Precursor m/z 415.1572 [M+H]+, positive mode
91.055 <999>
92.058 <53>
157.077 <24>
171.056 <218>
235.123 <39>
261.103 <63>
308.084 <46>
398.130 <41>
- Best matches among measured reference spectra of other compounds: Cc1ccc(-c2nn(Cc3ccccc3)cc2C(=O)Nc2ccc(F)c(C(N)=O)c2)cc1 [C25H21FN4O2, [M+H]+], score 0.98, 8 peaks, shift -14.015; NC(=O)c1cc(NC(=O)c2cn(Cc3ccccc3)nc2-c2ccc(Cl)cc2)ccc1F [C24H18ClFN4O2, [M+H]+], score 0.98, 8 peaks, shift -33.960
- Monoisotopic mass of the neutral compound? 414.1492
- Possible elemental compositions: C24H19FN4O2 (+1.7 ppm), C16H26N6O3S2 (-2.1 ppm), C18H29F3O3S2 (-2.7 ppm); 171 CHNOPSFCl formulas within 10 ppm
- Which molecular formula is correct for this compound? C24H19FN4O2
- Neutral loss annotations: H3N (ammonia) to 398.130
- Detected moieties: amide; benzene ring; pyrazole; aryl fluoride
- Candidate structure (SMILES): c1(-c2ccccc2)nn(Cc2ccccc2)cc1C(=O)Nc1ccc(F)c(C(N)=O)c1
- Instrument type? Bruker timsTOF Pro 2
- Which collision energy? 40 eV
- Collision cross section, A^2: 192.3
